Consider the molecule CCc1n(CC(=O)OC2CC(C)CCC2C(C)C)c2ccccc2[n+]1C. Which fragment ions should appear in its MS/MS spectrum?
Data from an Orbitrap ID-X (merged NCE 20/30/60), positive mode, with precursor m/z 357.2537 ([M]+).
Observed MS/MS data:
STRONG (>30%): [219.1131 [C12H15N2O2+]]
MEDIUM (5-30%): [204.0897 [C11H12N2O2+]	357.2537 [C22H33N2O2+]]
WEAK (<5%): [145.0760 [C9H9N2+]	159.0917 [C10H11N2+]	160.0995 [C10H12N2+]	173.1075 [C11H13N2+]	174.1154 [C11H14N2+]	191.0818 [C10H11N2O2+]]
